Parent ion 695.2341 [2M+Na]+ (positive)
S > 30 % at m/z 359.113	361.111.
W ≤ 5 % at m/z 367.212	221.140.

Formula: C17H21ClN2O3
Fragments: 359.113 C17H21ClN2NaO3+
Instrument: Bruker timsTOF Pro 2
Collision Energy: 20/40/60 eV combined
Ccs: 265.0
